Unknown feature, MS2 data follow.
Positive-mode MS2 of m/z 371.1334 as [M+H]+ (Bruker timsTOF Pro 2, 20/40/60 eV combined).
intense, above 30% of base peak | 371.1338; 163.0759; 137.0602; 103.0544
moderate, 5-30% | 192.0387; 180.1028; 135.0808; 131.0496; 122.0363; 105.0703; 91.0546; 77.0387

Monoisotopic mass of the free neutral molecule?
370.1253
Write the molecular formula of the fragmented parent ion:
C16H18F3N4O3+
Fragment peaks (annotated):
163.0759 C10H11O2+; 137.0602 C8H9O2+; 135.0808 C9H11O+; 131.0496 C9H7O+; 103.0544 C8H7+
Fragment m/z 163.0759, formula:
C10H11O2+
Precursor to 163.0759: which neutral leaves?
C6H7F3N4O
Motif-indicating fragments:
91.0546 = benzyl/tropylium, 77.0387 = phenyl
Q: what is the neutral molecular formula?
C16H17F3N4O3
Number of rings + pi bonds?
9
Present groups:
methoxy, urea, benzene ring, pyrazole, trifluoromethyl
Please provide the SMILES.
COc1cccc2c1OCC(NC(=O)Nc1cnn(CC(F)(F)F)c1)C2
